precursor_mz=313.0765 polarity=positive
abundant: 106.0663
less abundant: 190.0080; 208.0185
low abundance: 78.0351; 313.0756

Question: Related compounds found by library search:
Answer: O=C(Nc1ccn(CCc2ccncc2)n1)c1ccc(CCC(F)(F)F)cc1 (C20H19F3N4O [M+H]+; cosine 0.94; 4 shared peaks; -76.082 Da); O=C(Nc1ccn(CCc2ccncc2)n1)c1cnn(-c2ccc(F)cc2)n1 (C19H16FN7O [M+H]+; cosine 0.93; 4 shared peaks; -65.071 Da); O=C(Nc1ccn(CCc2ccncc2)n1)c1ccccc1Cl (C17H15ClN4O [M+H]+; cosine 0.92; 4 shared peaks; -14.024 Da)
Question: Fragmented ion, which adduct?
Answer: [M+H]+
Question: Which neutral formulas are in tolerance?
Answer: C15H12N4O2S (+3.6 ppm), C13H14FN2O4P (+5.5 ppm), C14H16O6S (+7.9 ppm); 74 CHNOPSFCl formulas within 10 ppm
Question: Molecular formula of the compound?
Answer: C15H12N4O2S
Question: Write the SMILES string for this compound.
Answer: CC(OC(=O)c1csc(-c2cnccn2)n1)c1ccccn1
Question: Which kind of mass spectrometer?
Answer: Bruker timsTOF Pro 2
Question: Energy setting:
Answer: 20 eV
Question: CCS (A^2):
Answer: 168.3
